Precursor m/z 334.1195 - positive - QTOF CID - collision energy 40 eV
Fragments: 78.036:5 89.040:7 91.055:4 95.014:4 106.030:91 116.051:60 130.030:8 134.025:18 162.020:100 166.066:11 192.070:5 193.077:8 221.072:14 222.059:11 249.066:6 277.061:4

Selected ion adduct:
[M+H]+
Q: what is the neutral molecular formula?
C19H15N3O3
2D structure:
c1(-c2ccco2)ocnc1C(=O)N(CC=C)Cc1ccc(C#N)cc1
